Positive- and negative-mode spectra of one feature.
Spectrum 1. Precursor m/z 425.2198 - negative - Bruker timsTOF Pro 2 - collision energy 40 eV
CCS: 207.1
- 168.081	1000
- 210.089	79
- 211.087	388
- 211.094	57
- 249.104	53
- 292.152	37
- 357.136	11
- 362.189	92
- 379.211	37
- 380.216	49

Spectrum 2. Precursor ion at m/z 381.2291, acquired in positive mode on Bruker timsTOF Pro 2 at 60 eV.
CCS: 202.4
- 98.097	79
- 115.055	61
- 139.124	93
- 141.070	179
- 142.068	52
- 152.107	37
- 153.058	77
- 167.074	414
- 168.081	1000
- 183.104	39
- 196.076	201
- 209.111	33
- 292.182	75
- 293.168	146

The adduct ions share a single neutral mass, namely 380.2216 from 425.2198 as [M+HCOO]-, 380.2218 from 381.2291 as [M+H]+.
formula	C22H28N4O2
fragments	from the [M+HCOO]- precursor, 379.211 C22H27N4O2-, 362.189 C22H24N3O2-, 249.104 C16H13N2O-, 211.087 C13H11N2O-, 168.081 C12H10N-
smiles	Cc1ccc(-c2cncc(C(=O)N3CCCCC3CNC(=O)CCN)c2)cc1
